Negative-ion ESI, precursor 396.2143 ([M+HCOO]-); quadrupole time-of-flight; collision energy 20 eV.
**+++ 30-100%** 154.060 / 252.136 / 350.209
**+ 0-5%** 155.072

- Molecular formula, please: C18H29N3O4
- Does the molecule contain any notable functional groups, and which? amide; alcohol; pyrazole
- Proposed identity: N-[2-(1-hydroxycyclobutyl)ethyl]-1,3-dimethyl-5-[(oxan-2-yl)methoxy]-1H-pyrazole-4-carboxamide
- Molecular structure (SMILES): Cc1nn(C)c(OCC2CCCCO2)c1C(=O)NCCC1(O)CCC1
